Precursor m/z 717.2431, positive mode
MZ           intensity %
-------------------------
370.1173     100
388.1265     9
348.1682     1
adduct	[2M+Na]+
formula	C20H17N3O3
fragments	370.1173 C20H17N3NaO3+
instrument	Bruker timsTOF Pro 2
collision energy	40 eV
ccs	265.4
